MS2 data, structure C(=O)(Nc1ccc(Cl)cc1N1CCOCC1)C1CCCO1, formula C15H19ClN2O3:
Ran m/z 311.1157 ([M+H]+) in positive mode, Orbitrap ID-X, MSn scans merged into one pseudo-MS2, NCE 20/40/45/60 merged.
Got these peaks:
mz,intensity,formula
41.0384,4,C3H5+
43.0540,6,C3H7+
71.0487,84,C4H7O+
154.0650,2,
192.0450,2,
213.0790,4,C10H14ClN2O+
222.0549,5,
223.0630,2,C11H12ClN2O+
251.0553,6,
294.0739,5,
311.1156,100,C15H20ClN2O3+
